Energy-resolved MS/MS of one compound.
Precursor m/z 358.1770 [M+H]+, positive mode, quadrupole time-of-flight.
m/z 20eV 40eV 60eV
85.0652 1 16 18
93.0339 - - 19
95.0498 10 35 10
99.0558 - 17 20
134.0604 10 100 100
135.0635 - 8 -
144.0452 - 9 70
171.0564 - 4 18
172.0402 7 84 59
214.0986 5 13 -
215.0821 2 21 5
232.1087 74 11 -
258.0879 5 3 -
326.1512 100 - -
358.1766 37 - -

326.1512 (C18H20N3O3+) rules the low-energy spectrum, and 134.0604 (C8H8NO+) rules the high-energy one.
{"fragments": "326.1512 C18H20N3O3+, 232.1087 C12H14N3O2+, 215.0821 C12H11N2O2+, 214.0986 C12H12N3O+, 172.0402 C10H6NO2+, 171.0564 C10H7N2O+, 144.0452 C9H6NO+, 134.0604 C8H8NO+", "formula": "C19H23N3O4", "smiles": "COC1(CC(=O)N2CCNC(=O)C2Cc2nc3ccccc3o2)CCC1"}
